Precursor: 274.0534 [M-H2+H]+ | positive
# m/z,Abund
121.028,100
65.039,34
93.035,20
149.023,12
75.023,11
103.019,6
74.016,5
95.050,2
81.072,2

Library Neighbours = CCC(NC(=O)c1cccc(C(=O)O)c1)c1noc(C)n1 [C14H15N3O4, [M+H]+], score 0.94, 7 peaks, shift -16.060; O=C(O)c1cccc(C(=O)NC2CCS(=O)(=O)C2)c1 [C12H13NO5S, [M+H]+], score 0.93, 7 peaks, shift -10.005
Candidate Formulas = C14H13NO3S (+0.6 ppm), C12H12F3NOS (+9.5 ppm), C10H15ClN3O2P (+9.9 ppm); 36 CHNOPSFCl formulas within 10 ppm
Formula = C14H13NO3S
Precursor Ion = C14H12NO3S+
Fragments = 149.023 C8H5O3+; 121.028 C7H5O2+; 103.019 C7H3O+; 93.035 C6H5O+; 75.023 C6H3+; 74.016 C6H2+
Smiles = O=C(O)c1cccc(C(=O)NCCc2ccsc2)c1
Instrument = Bruker timsTOF Pro 2
Collision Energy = 60 eV
Ccs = 164.4
